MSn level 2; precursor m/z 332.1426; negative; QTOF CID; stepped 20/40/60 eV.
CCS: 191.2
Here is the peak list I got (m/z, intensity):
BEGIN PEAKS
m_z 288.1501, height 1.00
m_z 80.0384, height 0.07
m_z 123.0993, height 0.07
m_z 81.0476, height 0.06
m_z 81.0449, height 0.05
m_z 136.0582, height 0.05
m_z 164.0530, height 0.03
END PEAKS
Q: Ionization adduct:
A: [M-H]-
Q: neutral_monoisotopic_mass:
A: 333.1489
Q: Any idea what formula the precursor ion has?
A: C17H19FN3O3-
Q: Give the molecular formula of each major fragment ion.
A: 288.1501 C16H19FN3O-, 136.0582 C8H7FN-, 81.0449 C4H5N2-, 80.0384 C4H4N2-
Q: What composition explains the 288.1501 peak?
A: C16H19FN3O-
Q: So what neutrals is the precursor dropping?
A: CO2 (carbon dioxide) to 288.1501
Q: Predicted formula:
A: C17H20FN3O3
Q: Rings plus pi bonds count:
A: 9
Q: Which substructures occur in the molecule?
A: carboxylic acid, amide, benzene ring, pyrazole, aryl fluoride
Q: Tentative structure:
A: Cc1cc(C(NC(=O)c2cn(C(C)C)nc2C)C(=O)O)ccc1F
